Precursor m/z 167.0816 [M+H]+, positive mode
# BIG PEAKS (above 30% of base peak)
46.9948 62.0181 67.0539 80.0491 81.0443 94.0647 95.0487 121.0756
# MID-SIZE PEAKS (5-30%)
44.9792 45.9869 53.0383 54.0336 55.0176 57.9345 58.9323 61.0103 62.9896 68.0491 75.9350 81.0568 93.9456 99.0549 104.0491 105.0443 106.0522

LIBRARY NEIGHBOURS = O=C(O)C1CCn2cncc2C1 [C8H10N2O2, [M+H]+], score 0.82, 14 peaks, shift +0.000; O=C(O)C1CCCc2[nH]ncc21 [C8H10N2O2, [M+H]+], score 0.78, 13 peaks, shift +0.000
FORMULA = C8H10N2O2
PRECURSOR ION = C8H11N2O2+
GROUPS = carboxylic acid; pyrazole
NAME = 4,5,6,7-Tetrahydro-1H-indazole-5-carboxylic acid
SMILES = C(=O)(O)C1CCc2[nH]ncc2C1
INSTRUMENT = Orbitrap ID-X
COLLISION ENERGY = NCE 60%
